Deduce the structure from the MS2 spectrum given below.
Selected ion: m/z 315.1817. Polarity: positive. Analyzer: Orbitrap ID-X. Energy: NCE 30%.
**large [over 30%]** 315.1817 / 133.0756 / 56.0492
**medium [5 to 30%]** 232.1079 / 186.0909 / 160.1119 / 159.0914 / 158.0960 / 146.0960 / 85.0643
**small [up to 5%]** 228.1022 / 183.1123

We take [M+H]+, so the intact neutral weighs 315.1817 - 1.0073 = 314.1744 Da.
Within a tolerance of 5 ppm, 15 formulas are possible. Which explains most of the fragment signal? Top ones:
C8H24FN8O2P +0.1 ppm, 85%
C17H22N4O2 +0.5 ppm, 100%
C14H23FN4O3 -3.2 ppm, 79%
C12H23ClN8 +3.2 ppm, 80%
Given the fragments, C17H22N4O2 is the most plausible formula (+0.5 ppm; RDBE 9).
Annotated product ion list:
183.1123 C9H15N2O2+, loss of C8H8N2
159.0914 C10H11N2+, loss of C7H12N2O2
158.0960 C11H12N+, loss of C6H11N3O2
133.0756 C8H9N2+, loss of C9H14N2O2
85.0643 C5H9O+, loss of C12H14N4O
56.0492 C3H6N+, loss of C14H17N3O2
The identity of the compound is Cc1nc2ccccc2n1C1CN(C(=O)NCC2CCCO2)C1, formula C17H22N4O2.
